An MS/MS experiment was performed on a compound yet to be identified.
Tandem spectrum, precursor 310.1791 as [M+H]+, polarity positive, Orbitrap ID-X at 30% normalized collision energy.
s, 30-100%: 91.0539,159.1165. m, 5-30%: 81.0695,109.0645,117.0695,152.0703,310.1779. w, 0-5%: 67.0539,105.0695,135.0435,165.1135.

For [M+H]+ the neutral molecule weighs 310.1791 - 1.0073 = 309.1718.
Q: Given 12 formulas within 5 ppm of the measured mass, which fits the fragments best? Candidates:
C15H24ClN5 -0.6 ppm, 87%
C13H20FN7O +1.6 ppm, 90%
C20H23NO2 -3.4 ppm, 99%
C18H22F3N +4.5 ppm, 86%
Checked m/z 152.0703 again - fits C8H10NO2+ under C20H23NO2, nothing fits under C13H20FN7O.
The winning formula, C20H23NO2, shows a -3.4 ppm deviation and RDBE 10.
Working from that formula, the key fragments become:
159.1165 C12H15+, loss of C8H9NO2
152.0703 C8H10NO2+, loss of C12H14
117.0695 C9H9+, loss of C11H15NO2
109.0645 C7H9O+, loss of C13H15NO
91.0539 C7H7+, loss of C13H17NO2; benzyl/tropylium
81.0695 C6H9+, loss of C14H15NO2
67.0539 C5H7+, loss of C15H17NO2
This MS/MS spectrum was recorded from COc1cccc(C(=O)NC(c2ccccc2)C2CCCC2)c1, which has the formula C20H23NO2.
